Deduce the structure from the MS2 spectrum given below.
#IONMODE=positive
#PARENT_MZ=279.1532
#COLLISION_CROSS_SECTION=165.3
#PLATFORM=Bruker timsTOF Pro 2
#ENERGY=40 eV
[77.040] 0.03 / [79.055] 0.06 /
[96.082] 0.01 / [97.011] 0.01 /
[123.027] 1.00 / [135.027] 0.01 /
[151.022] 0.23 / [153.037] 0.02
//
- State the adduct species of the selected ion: [M+H]+
- What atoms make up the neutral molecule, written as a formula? C15H22N2OS
- What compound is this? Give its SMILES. O=C(c1sccc1C1CC1)N1CCCC(CNC)C1
